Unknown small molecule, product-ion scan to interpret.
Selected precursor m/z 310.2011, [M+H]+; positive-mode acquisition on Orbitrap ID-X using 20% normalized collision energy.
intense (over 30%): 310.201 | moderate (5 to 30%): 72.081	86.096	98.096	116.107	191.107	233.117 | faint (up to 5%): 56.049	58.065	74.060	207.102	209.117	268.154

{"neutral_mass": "309.1940", "formula": "C17H27NO4", "class": "Benzenoids / Phenol esters", "smiles": "CC(=O)Oc1c(C)cc(OCC(O)CNC(C)C)c(C)c1C", "name": "Metipranolol"}
